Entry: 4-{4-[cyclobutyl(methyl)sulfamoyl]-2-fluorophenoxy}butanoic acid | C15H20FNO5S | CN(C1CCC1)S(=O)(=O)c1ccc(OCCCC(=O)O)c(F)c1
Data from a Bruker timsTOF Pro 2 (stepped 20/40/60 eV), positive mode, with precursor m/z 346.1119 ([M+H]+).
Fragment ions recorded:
m/z, 相対強度, 帰属
274.0552, 100, C11H13FNO4S+
174.9865, 61, C6H4FO3S+
87.0449, 20, C4H7O2+
111.0246, 19, C6H4FO+
100.0763, 18, 
261.0238, 14, C10H10FO5S+
83.0301, 11, C5H4F+
206.0285, 11, C7H9FNO3S+
232.0449, 10, C9H11FNO3S+
292.0661, 10, C11H15FNO5S+
304.0662, 9, C12H15FNO5S+
127.0195, 9, 
181.0664, 9, C10H10FO2+
139.0306, 7, 
243.0131, 7, C10H8FO4S+
69.0344, 6, C4H5O+
218.0290, 5, C8H9FNO3S+
125.0401, 5, C7H6FO+
163.0561, 3, C10H8FO+
140.0509, 3, 
